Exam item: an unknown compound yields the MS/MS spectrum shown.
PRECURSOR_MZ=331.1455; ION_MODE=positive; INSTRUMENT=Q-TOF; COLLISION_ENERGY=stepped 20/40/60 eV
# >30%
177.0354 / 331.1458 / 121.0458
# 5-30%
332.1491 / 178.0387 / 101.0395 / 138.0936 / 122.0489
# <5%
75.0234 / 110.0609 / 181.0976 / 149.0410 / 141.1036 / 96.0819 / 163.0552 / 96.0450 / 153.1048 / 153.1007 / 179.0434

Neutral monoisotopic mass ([M+H]+): 331.1455 - 1.0073 = 330.1382 Da
Elemental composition C18H19FN2O3 (+0.8 ppm, RDBE 10), picked from 58 formulas within 10 ppm.
Given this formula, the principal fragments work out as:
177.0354 C10H6FO2+, loss of C8H14N2O
121.0458 C8H6F+, loss of C10H14N2O3
These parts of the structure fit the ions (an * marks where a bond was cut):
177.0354 *C(=O)c1cc2c(C)ccc(F)c2o1
Formula C18H19FN2O3 - structure Cc1ccc(F)c2oc(C(=O)N3CCCC4C(=O)N(C)CC43)cc12.
